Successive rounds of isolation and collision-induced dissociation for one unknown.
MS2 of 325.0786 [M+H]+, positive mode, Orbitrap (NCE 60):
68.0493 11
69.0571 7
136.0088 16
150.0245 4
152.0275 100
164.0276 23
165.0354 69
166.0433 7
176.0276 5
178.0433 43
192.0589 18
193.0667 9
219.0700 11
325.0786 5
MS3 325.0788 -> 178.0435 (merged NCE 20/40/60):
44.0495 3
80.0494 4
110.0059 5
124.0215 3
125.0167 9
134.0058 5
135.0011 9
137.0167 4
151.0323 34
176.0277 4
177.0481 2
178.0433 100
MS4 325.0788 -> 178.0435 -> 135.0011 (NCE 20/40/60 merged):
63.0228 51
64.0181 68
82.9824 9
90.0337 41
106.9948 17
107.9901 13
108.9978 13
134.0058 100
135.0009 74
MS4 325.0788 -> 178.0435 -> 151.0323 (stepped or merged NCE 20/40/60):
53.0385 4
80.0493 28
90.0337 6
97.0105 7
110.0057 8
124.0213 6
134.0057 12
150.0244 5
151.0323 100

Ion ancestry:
C13H17N4O2S2+ -(C5H9NO2S)-> C8H8N3S+ -(C2H5N)-> C6H3N2S+
C13H17N4O2S2+ -(C5H9NO2S)-> C8H8N3S+ -(CHN)-> C7H7N2S+
Top-ranked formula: C13H16N4O2S2. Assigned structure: O=S(=O)(C1CC1)N1CCN(c2ncnc3sccc23)CC1.
